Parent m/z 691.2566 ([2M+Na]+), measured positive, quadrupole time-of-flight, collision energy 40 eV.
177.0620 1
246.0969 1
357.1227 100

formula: C17H19FN2O4
precursor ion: C34H38F2N4NaO8+
